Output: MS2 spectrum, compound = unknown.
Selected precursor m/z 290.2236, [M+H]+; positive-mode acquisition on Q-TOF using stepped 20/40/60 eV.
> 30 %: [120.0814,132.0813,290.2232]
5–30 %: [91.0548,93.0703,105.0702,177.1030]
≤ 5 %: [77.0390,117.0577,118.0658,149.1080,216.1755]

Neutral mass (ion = [M+H]+): 290.2236 - 1.0073 = 289.2163 Da.
The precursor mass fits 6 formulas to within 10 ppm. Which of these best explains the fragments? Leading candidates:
C14H28FN3O2 -0.8 ppm, 0%
C17H27N3O +3.2 ppm, 100%
C10H24FN9 +8.5 ppm, 13%
The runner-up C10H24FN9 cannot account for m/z 177.1030, which C17H27N3O explains as C10H13N2O+.
best_formula=C17H27N3O ppm_error=+3.2 rdbe=6
Going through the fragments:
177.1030 C10H13N2O+, loss of C7H15N
132.0813 C9H10N+, loss of C8H18N2O
120.0814 C8H10N+, loss of C9H18N2O
105.0702 C8H9+, loss of C9H19N3O
93.0703 C7H9+, loss of C10H19N3O
Assigned: 2-amino-N-({2-[(3,5-dimethylpiperidin-1-yl)methyl]phenyl}methyl)acetamide / C17H27N3O / CC1CC(C)CN(Cc2ccccc2CNC(=O)CN)C1
